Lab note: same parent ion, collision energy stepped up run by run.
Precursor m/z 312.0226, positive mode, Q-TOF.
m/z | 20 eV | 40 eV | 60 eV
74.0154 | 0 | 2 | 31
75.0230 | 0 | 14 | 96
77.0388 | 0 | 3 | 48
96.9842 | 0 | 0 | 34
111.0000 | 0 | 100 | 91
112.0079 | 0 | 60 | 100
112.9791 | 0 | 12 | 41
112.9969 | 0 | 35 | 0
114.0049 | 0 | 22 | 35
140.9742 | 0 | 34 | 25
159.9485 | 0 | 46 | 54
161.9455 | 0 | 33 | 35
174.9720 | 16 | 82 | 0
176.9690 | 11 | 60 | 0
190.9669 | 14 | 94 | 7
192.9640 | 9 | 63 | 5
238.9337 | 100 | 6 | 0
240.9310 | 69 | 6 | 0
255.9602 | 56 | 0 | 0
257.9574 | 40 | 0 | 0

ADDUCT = [M+H]+
FRAGMENTS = 255.9602 C7H8Cl2NO3S+, 238.9337 C7H5Cl2O3S+, 174.9720 C7H5Cl2O+, 159.9485 C6H2Cl2O+, 111.0000 C6H4Cl+, 77.0388 C6H5+
FORMULA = C11H15Cl2NO3S
SMILES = CC(C)CNS(=O)(=O)c1cc(Cl)c(OC)cc1Cl
